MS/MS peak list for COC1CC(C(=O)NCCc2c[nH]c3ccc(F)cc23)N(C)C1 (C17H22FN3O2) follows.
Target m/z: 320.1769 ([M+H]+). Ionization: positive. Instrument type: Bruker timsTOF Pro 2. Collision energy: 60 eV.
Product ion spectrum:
# large
82.0656 [C5H8N+]
# medium
67.0422 [C4H5N+] 114.0924 [C6H12NO+]
# small
80.0498 [C5H6N+]
CCS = 171.3
